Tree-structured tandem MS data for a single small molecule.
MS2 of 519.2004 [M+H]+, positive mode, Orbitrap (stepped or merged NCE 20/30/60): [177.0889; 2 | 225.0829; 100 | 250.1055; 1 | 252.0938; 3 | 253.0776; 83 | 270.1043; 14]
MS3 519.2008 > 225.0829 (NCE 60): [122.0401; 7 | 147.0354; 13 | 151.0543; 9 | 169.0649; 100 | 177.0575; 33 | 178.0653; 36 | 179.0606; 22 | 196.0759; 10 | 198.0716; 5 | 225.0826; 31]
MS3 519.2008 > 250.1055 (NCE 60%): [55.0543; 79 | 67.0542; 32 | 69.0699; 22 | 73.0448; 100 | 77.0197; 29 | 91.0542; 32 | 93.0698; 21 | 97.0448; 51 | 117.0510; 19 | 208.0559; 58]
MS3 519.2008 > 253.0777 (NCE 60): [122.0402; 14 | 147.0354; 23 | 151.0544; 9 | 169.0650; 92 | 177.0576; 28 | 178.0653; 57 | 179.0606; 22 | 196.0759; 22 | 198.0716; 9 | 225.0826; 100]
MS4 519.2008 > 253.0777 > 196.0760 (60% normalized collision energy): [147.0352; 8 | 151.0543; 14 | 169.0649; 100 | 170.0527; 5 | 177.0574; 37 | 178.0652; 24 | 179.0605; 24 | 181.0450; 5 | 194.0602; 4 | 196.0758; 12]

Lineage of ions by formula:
C26H27F4N4O3+ -(C15H16F2N2O2)-> C11H11F2N2O+
C26H27F4N4O3+ -(C11H17F3N2O2)-> C15H10FN2O+ -(C2FN)-> C13H10NO+
{"formula": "C26H26F4N4O3", "smiles": "NC(=O)C(CC1CC1)C(CCC(F)(F)F)C(=O)NC1N=C(c2ccccc2)c2cccc(F)c2NC1=O"}
